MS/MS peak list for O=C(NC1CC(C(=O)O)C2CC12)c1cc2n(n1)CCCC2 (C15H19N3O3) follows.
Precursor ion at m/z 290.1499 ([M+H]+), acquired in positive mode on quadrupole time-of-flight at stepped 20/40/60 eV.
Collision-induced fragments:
pic 77.0389 / 10
pic 79.0546 / 14
pic 97.0652 / 2
pic 149.0717 / 100
pic 166.0981 / 27
pic 272.1396 / 6
pic 290.1506 / 22
CCS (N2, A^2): 166.7
